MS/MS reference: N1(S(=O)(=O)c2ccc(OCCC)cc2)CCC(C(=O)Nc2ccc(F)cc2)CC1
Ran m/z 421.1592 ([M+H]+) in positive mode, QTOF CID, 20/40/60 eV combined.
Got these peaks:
+++ > 30 %:
199.043 282.117 310.111 [C15H20NO4S+]
++ 5–30 %:
82.067 [C5H8N+] 93.035 109.029 135.081 156.996 163.087 228.070 421.160 [C21H26FN2O4S+]
+ ≤ 5 %:
162.072 [C10H9FN+]
Collision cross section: 202.8
